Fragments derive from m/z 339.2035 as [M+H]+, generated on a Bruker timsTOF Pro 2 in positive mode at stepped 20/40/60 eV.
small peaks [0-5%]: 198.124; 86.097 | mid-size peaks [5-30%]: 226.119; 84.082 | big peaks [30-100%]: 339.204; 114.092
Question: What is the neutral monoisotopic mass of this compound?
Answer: 338.1954
Question: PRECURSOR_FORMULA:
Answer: C16H27N4O4+
Question: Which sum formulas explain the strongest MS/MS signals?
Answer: 226.119 C10H16N3O3+, 114.092 C6H12NO+, 86.097 C5H12N+, 84.082 C5H10N+
Question: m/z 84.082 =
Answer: C5H10N+
Question: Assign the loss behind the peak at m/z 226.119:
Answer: C6H11NO
Question: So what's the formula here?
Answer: C16H26N4O4
Question: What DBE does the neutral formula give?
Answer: 6
Question: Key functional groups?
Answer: amide, tertiary amine, morpholine
Question: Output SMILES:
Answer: C(=O)(C1COCCN1CC)N1CC(OCc2nnc(C(C)C)o2)C1
